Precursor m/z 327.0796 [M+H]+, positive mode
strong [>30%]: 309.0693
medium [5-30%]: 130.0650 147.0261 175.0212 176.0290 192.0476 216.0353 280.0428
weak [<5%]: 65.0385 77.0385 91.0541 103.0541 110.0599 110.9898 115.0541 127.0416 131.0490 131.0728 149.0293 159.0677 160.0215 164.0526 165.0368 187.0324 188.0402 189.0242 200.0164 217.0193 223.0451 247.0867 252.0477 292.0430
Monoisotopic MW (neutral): 326.0725
Which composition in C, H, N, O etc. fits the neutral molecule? C17H14N2O3S
Is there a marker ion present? 77.0385 = phenyl
Report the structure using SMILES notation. c12ccccc1nc(NCC(O)c1ccc(-c3ccco3)s1)o2
MS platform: Orbitrap ID-X, MSn scans merged into one pseudo-MS2
Energy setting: merged NCE 15/20/40/60
